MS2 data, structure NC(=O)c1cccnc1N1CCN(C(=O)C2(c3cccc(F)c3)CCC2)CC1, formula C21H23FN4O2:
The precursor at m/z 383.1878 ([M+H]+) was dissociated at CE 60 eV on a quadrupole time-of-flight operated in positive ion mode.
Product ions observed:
109.045;100
149.077;42
121.045;27
134.053;15
129.071;12
147.060;11
101.039;7
133.045;5
128.062;4
83.029;3
127.055;2
172.088;2
CCS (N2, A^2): 188.5
